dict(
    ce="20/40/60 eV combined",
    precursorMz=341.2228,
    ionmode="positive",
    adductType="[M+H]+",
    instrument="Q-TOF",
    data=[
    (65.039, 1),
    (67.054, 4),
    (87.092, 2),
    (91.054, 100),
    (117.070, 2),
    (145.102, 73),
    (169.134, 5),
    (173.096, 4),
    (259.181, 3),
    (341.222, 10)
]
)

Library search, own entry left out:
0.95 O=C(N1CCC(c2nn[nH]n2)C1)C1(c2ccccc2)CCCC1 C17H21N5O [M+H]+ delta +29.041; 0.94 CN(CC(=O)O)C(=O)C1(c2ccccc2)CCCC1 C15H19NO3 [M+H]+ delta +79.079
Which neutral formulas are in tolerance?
C21H28N2O2 (+1.3 ppm), C15H34Cl2N4 (-1.6 ppm), C18H29FN2O3 (-2.1 ppm), C13H33ClN6S (-6.1 ppm), C16H34FO4P (-6.9 ppm); 29 CHNOPSFCl formulas within 10 ppm
Composition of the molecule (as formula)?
C21H28N2O2
Which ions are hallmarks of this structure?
91.054 = benzyl/tropylium
Which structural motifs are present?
amide; benzene ring; piperazine
Write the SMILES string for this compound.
O=C(C1CCC1)N1CCN(C(=O)C2(Cc3ccccc3)CCC2)CC1
